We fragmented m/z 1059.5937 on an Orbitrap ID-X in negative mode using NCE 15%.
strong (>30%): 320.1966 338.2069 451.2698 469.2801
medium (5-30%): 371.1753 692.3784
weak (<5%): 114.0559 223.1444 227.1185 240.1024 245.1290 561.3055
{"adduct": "[M+HCOO]-", "formula": "C58H78N8O8", "smiles": "CNC(C)C(=O)NC(C(=O)N1CCCC1C(=O)NC1c2ccccc2CC1OCC#CC#CCOC1Cc2ccccc2C1NC(=O)C1CCCN1C(=O)C(NC(=O)C(C)NC)C1CCCCC1)C1CCCCC1"}
